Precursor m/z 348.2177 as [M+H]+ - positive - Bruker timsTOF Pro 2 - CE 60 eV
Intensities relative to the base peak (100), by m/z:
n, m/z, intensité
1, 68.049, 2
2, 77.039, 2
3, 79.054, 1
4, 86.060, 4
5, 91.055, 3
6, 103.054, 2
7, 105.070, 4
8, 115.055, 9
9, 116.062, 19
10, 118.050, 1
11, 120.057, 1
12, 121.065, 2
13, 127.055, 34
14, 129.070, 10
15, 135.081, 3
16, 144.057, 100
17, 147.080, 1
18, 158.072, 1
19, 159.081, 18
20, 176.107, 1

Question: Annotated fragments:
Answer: 144.057 C10H8O+, 127.055 C10H7+, 116.062 C9H8+
Question: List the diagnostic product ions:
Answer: 91.055 = benzyl/tropylium
Question: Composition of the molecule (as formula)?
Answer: C20H29NO4
Question: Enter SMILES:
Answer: OC1CC(c2cccc(OC)c2)N(C(=O)COC2CCC(C)CC2)C1
Question: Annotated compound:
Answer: 1-[4-hydroxy-2-(3-methoxyphenyl)pyrrolidin-1-yl]-2-[(4-methylcyclohexyl)oxy]ethan-1-one
